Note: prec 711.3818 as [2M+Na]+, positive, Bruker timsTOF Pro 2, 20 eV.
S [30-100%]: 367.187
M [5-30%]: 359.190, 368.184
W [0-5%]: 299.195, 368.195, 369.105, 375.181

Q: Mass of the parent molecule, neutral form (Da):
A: 344.1961
Q: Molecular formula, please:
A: C17H24N6O2
Q: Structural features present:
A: amide, methoxy, pyrrolidine, pyrazole
Q: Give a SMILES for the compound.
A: COCc1nn(C)cc1C(=O)N1CCCC1c1ccc(N(C)C)nn1
